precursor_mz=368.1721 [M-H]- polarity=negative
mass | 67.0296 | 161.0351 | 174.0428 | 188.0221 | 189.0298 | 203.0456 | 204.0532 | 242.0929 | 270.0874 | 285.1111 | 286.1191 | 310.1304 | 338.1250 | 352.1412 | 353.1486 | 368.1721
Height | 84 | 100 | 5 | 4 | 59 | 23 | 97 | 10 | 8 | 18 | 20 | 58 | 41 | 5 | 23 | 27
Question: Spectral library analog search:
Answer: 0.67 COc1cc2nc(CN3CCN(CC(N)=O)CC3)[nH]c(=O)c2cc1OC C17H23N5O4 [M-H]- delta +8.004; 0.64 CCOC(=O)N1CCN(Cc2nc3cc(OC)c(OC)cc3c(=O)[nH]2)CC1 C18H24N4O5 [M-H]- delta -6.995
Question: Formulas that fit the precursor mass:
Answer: C14H24ClN9O (+0.4 ppm), C15H28FNO8 (-1.4 ppm), C19H23N5O3 (-1.9 ppm), C12H29ClN7O2P (-4.1 ppm), C17H22F3N5O (+4.7 ppm); 27 CHNOPSFCl formulas within 5 ppm
Question: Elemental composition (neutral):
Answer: C19H23N5O3
Question: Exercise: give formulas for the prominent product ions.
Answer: 353.1486 C18H19N5O3-; 338.1250 C17H16N5O3-; 310.1304 C16H16N5O2-; 286.1191 C15H16N3O3-; 203.0456 C10H7N2O3-; 189.0298 C9H5N2O3-; 161.0351 C8H5N2O2-; 67.0296 C3H3N2-
Question: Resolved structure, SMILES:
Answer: COc1cc2nc(CN3CCCC(n4ccnc4)C3)[nH]c(=O)c2cc1OC
Question: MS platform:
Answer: Orbitrap ID-X
Question: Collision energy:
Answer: NCE 20/45/60 merged
